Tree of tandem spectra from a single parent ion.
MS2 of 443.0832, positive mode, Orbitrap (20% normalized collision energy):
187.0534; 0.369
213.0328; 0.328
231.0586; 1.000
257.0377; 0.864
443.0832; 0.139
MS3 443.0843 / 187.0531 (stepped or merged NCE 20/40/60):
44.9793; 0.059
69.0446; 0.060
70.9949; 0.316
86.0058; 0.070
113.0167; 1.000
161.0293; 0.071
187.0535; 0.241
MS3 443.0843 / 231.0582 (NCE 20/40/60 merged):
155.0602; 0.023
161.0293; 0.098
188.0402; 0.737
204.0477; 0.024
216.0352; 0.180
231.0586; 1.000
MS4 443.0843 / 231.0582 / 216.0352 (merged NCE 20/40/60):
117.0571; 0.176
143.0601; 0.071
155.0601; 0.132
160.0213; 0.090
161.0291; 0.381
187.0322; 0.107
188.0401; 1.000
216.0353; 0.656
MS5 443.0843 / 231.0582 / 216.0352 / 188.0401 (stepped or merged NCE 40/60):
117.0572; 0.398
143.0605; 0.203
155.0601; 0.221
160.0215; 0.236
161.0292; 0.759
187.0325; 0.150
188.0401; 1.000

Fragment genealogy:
C20H19N4O4S2+, minus C13H8N2O2S gives C7H11N2O2S+
- Which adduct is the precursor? [M+H]+
- Give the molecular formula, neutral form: C20H18N4O4S2
- Best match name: ethyl (2-{[(3-amino-6-methoxythieno[2,3-b]quinolin-2-yl)carbonyl]amino}-1,3-thiazol-4-yl)acetate
- Assigned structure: CCOC(=O)Cc1csc(NC(=O)c2sc3nc4ccc(OC)cc4cc3c2N)n1
